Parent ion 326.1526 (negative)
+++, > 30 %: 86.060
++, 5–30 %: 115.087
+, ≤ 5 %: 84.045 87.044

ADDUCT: [M+HCOO]-
FORMULA: C14H20FN3O2
PRECURSOR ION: C15H21FN3O4-
SMILES: CC(C)(CNC(=O)NCCc1ccc(F)cc1)C(N)=O
INSTRUMENT: Bruker timsTOF Pro 2
COLLISION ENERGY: 60 eV
CCS: 188.2
